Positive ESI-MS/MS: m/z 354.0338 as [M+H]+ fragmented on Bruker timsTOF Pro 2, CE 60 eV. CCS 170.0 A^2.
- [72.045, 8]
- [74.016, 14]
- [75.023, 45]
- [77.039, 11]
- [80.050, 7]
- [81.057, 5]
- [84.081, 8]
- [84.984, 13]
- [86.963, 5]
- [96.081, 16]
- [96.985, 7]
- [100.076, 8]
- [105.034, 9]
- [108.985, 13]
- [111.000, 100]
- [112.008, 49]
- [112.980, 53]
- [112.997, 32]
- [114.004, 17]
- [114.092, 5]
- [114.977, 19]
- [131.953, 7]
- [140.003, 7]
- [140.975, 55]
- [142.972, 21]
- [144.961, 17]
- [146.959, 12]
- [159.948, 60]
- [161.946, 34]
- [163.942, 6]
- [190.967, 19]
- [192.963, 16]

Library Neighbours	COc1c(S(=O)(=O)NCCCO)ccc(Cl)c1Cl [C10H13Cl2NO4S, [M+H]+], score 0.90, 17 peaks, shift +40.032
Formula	C13H17Cl2NO4S
Diagnostic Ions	77.039 = phenyl
Smiles	COc1ccc(S(=O)(=O)N2CC(C)C(CO)C2)c(Cl)c1Cl
Name	[(3S,4S)-1-(2,3-dichloro-4-methoxybenzenesulfonyl)-4-methylpyrrolidin-3-yl]methanol
